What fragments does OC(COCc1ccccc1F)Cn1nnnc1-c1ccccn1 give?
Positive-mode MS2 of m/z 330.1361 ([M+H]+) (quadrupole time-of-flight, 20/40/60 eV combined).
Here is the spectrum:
intense [over 30%]: 109.045 [C7H6F+] | moderate [5 to 30%]: 78.035, 83.030, 92.050, 106.029, 150.067, 198.072, 199.080, 302.131, 330.137 [C16H17FN5O2+] | faint [up to 5%]: 108.045, 120.056, 176.082, 180.082, 282.124
CCS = 170.8
